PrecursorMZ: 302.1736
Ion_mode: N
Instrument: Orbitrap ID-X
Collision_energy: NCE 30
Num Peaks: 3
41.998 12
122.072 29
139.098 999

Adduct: [M-H]-
Neutral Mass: 303.1808
Formula: C14H21N7O
Precursor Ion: C14H20N7O-
Fragments: 139.098 C6H11N4-
Smiles: n1cc2c([nH]1)C(NC(=O)NC(C)c1n[nH]c(CC)n1)CCC2
